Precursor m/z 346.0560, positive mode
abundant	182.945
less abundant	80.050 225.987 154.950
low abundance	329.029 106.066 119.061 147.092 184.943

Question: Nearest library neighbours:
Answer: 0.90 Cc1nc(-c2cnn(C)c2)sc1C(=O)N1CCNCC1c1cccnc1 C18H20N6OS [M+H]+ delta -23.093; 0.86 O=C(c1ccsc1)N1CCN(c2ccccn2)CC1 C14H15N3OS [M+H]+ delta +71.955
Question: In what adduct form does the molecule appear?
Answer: [M+H]+
Question: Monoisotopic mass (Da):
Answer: 345.0477
Question: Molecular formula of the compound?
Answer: C16H16BrN3O
Question: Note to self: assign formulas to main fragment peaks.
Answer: 225.987 C9H9BrNO+, 182.945 C7H4BrO+, 80.050 C5H6N+
Question: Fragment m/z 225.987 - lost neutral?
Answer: C7H8N2
Question: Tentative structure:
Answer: O=C(c1ccccc1Br)N1CCNC(c2cccnc2)C1
Question: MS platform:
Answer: Bruker timsTOF Pro 2
Question: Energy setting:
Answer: 40 eV
Question: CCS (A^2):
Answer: 166.9
